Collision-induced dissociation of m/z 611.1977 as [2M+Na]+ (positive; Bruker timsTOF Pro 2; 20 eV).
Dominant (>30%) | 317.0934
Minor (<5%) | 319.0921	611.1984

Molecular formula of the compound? C14H18N2O3S. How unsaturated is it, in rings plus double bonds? 7.
